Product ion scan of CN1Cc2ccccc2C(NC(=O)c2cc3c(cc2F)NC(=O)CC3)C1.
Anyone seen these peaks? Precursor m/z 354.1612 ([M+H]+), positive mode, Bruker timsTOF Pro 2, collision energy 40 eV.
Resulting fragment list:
TALL (30-100%): 144.081 [C10H10N+], 146.097 [C10H12N+]
MEDIUM (5-30%): 105.070 [C8H9+], 131.073 [C9H9N+], 192.046 [C10H7FNO2+]
SHORT (0-5%): 130.066
CCS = 187.0
